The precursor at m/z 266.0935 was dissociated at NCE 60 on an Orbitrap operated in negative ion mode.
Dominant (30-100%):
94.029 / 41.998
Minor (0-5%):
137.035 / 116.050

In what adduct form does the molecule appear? [M-H]-. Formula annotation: C15H13N3O2. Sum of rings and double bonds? 11. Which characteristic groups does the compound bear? amide; benzene ring; pyridine; indole. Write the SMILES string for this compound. O=C(NCc1cc2ccccc2[nH]1)c1cc[nH]c(=O)c1.
